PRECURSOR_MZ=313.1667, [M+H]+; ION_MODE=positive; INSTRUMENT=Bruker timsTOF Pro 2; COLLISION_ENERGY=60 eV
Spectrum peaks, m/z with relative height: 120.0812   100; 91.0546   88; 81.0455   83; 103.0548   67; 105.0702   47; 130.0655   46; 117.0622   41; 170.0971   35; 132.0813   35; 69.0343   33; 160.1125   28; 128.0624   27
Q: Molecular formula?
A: C17H20N4O2
Q: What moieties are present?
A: amide; lactam; benzene ring; pyrazole
Q: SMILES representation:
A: c1(C(CN2CCCC2=O)NC(=O)Cc2ccn[nH]2)ccccc1
